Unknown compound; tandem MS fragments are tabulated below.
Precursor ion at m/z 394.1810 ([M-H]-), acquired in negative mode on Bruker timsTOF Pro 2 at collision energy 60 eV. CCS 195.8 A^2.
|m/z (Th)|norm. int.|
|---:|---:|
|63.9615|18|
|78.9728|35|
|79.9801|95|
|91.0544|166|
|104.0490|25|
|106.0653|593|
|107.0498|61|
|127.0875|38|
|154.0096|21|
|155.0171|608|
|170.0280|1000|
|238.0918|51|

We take [M-H]-, so the intact neutral weighs 394.1810 + 1.0073 = 395.1883 Da.
Mass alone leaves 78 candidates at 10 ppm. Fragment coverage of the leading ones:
C12H29N9O2S2 -0.7 ppm, 100%
C19H29N3O4S +1.0 ppm, 100%
C14H30ClN7O2S +3.2 ppm, 100%
C13H30N7O3PS +3.6 ppm, 100%
Candidates C19H29N3O4S and C12H29N9O2S2 explain the spectrum equally; C19H29N3O4S is correct (+1.0 ppm, RDBE 7).
Going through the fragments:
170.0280 C7H8NO2S-, loss of C12H20N2O2
155.0171 C7H7O2S-, loss of C12H21N3O2
106.0653 C7H8N-, loss of C12H20N2O4S
91.0544 C7H7-, loss of C12H21N3O4S
79.9801 H2NO2S-, loss of C19H26N2O2
Q: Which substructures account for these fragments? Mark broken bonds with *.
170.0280 *NS(=O)(=O)c1ccc(C)cc1
155.0171 *S(=O)(=O)c1ccc(C)cc1
91.0544 *c1ccc(C)cc1
79.9801 *NS(*)(=O)=O
Annotation: Cc1ccc(S(=O)(=O)NC(CC(C)C)C(=O)NC2CCCCNC2=O)cc1, C19H29N3O4S
